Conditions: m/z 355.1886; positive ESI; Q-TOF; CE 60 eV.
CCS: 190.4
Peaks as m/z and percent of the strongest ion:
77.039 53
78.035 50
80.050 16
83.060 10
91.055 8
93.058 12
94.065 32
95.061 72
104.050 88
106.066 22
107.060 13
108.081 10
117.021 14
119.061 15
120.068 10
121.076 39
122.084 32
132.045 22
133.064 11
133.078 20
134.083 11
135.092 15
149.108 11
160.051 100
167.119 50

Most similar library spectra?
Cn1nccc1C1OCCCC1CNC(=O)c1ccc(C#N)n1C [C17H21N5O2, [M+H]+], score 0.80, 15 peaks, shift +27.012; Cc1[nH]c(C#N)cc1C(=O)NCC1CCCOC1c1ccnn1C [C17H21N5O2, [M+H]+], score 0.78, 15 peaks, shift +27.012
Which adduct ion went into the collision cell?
[M+H]+
Candidate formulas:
C15H31O7P (+1.6 ppm), C18H22N6O2 (+2.5 ppm), C15H26ClF3N4 (+4.3 ppm), C23H22N4 (-8.8 ppm); 50 CHNOPSFCl formulas within 10 ppm
Assigned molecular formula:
C18H22N6O2
Which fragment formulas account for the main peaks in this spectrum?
160.051 C8H6N3O+; 104.050 C7H6N+; 95.061 C5H7N2+; 78.035 C5H4N+; 77.039 C6H5+
How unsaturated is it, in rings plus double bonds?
11
What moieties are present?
amide, benzene ring, pyrazole
SMILES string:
Cn1nccc1C1OCCCC1CNC(=O)c1ccc2nnn(C)c2c1
